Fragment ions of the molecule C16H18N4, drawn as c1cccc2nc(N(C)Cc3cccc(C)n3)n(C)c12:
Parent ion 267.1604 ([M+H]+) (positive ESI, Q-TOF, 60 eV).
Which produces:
77.039[88] C6H5+ / 79.055[31] / 92.050[140] C6H6N+ / 104.050[143] C7H6N+ / 105.058[35] C7H7N+ / 106.066[95] C7H8N+ / 107.074[127] C7H9N+ / 117.056[94] / 118.054[92] C7H6N2+ / 119.061[657] C7H7N2+ / 131.061[999] C8H7N2+ / 133.077[273] C8H9N2+ / 143.061[92] C9H7N2+ / 144.068[75] C9H8N2+ / 146.072[314] C8H8N3+ / 160.088[488] C9H10N3+
CCS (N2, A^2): 159.1
